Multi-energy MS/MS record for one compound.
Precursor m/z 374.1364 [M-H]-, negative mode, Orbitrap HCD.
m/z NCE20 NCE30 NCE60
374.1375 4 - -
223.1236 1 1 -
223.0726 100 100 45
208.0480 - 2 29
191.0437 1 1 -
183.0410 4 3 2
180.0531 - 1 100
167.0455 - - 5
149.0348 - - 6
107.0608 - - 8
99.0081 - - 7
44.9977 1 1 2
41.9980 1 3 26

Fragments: 223.0726 C10H11N2O4-, 208.0480 C9H8N2O4-, 41.9980 CNO-
Formula: C18H21N3O6
Smiles: COC(=O)c1nc(C(C)(C)NC(=O)OCc2ccccc2)n(C)c(=O)c1O
